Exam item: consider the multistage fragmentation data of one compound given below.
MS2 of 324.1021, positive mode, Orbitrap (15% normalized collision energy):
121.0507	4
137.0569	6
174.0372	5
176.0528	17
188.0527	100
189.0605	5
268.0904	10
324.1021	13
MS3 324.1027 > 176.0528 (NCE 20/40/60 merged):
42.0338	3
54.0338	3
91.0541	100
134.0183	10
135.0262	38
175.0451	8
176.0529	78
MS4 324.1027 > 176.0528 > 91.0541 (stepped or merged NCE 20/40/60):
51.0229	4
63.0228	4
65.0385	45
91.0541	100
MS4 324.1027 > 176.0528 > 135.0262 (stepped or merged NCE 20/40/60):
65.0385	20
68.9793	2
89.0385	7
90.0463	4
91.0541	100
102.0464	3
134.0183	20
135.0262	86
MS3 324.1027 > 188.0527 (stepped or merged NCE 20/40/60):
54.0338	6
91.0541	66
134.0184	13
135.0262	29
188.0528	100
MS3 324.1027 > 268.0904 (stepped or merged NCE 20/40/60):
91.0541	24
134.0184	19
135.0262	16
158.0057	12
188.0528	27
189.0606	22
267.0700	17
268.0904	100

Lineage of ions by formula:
C15H14N7S+ -(C5H4N6)-> C10H10NS+ -(C2H3N)-> C8H7S+
C15H14N7S+ -(C4H4N6)-> C11H10NS+
C15H14N7S+ -(N4)-> C15H14N3S+
Which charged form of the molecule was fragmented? [M+H]+. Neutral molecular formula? C15H13N7S. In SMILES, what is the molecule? c1ccc(-c2csc(CCNc3ccc4nnnn4n3)n2)cc1.
